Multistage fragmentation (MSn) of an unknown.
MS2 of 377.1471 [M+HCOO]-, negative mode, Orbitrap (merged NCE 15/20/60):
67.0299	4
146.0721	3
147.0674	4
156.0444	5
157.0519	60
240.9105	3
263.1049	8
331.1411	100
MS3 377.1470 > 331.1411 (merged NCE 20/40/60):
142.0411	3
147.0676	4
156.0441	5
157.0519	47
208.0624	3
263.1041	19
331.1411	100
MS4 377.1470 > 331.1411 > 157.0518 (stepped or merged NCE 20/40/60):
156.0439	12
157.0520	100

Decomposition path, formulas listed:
C18H17N8O2- -(CH2O2)-> C17H15N8- -(C9H10N4)-> C8H5N4-
formula	C17H16N8
class	Benzimidazoles
smiles	c1cc(Nc2cc(C3CC3)[nH]n2)nc(Nc2ccc3nc[nH]c3c2)n1
